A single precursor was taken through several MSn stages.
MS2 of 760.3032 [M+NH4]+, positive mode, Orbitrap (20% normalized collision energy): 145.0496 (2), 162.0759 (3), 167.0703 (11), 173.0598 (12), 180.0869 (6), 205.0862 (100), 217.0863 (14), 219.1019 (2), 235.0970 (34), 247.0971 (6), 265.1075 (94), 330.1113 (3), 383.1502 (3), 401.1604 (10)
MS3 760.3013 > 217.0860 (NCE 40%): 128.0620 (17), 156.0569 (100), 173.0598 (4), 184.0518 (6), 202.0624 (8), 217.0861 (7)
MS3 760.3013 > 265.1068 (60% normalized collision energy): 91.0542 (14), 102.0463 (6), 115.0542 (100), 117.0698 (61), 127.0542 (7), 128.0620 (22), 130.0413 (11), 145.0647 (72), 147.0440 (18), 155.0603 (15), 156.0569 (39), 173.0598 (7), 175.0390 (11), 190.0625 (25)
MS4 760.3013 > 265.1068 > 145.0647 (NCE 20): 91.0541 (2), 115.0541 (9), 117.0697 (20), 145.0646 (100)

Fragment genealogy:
C34H50NO18+ -(C21H37NO15)-> C13H13O3+
C34H50NO18+ -(C20H33NO13)-> C14H17O5+ -(C4H8O4)-> C10H9O+
{"formula": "C34H46O18", "class": "Lignans, neolignans and related compounds > Lignan glycosides", "name": "Liriodendrin", "smiles": "COc1cc(C2OCC3C(c4cc(OC)c(OC5OC(CO)C(O)C(O)C5O)c(OC)c4)OCC23)cc(OC)c1OC1OC(CO)C(O)C(O)C1O", "reported_from": "Eleutherococcus senticosus, Viscum album, among others"}
